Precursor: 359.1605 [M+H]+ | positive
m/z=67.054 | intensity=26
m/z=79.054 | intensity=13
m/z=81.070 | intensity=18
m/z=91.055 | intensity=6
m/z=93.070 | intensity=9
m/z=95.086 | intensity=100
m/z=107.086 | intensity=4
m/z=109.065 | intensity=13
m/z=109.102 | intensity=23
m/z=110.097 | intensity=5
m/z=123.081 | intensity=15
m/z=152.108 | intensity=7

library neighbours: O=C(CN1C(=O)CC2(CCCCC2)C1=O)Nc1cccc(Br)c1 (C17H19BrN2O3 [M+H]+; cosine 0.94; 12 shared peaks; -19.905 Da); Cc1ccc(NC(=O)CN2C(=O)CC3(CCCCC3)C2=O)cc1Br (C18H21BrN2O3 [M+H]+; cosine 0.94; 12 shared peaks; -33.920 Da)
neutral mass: 358.1529
formula: C19H22N2O5
groups: ester; amide; imide; methoxy; benzene ring
smiles: COC(=O)c1ccc(NC(=O)CN2C(=O)CC3(CCCCC3)C2=O)cc1
instrument: Bruker timsTOF Pro 2
collision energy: 60 eV
ccs: 194.5
